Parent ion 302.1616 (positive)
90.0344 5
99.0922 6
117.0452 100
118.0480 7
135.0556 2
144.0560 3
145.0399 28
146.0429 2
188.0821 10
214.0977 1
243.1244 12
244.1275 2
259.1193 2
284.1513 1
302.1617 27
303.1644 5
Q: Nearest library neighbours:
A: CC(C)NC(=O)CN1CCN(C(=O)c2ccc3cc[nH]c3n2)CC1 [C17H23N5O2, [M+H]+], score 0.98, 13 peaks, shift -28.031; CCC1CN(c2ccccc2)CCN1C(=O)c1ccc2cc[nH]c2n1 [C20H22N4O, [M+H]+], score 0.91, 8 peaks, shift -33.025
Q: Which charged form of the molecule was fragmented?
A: [M+H]+
Q: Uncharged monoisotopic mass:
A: 301.1539
Q: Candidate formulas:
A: C15H19N5O2 (+1.5 ppm), C15H27NOS2 (+3.0 ppm), C12H25F2NO3S (+6.6 ppm), C8H24N5O5P (+9.4 ppm); 23 CHNOPSFCl formulas within 10 ppm
Q: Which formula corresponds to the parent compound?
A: C15H19N5O2
Q: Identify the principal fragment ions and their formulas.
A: 243.1244 C13H15N4O+; 188.0821 C10H10N3O+; 145.0399 C8H5N2O+; 144.0560 C8H6N3+; 117.0452 C7H5N2+; 99.0922 C5H11N2+
Q: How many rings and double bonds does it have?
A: 9
Q: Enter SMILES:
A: CNC(=O)CN1CCN(C(=O)c2ccc3cc[nH]c3n2)CC1
Q: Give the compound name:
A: N-methyl-2-(4-{1H-pyrrolo[2,3-b]pyridine-6-carbonyl}piperazin-1-yl)acetamide
Q: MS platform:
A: Bruker timsTOF Pro 2
Q: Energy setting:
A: stepped 20/40/60 eV
Q: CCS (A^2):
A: 166.3
